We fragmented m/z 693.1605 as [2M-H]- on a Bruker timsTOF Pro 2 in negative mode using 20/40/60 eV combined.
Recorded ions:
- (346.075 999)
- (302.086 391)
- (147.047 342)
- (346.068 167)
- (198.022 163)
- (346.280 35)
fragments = 346.075 C17H16NO5S-; 302.086 C16H16NO3S-; 198.022 C8H8NO3S-; 147.047 C9H7O2-
formula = C17H17NO5S
rdbe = 10
groups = carboxylic acid; sulfonamide; benzene ring
name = 2-[2-(2,3-dihydro-1-benzofuran-5-sulfonamido)ethyl]benzoic acid
smiles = C(CNS(=O)(=O)c1ccc2c(c1)CCO2)c1ccccc1C(=O)O
